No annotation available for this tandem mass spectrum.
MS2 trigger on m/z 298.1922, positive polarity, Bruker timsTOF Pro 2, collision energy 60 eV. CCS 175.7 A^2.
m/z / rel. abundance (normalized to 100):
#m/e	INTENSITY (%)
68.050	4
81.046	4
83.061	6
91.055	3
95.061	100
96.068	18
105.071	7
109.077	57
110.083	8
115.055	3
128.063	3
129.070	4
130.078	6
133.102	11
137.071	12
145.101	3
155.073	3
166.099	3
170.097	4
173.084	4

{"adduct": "[M+H]+", "fragments": "137.071 C7H9N2O+, 109.077 C6H9N2+, 95.061 C5H7N2+", "formula": "C18H23N3O", "groups": "amide; benzene ring; imidazole", "smiles": "Cc1cc(C)c2c(c1)CCN(C(=O)CCc1cncn1C)C2", "name": "1-(6,8-dimethyl-1,2,3,4-tetrahydroisoquinolin-2-yl)-3-(1-methyl-1H-imidazol-5-yl)propan-1-one"}
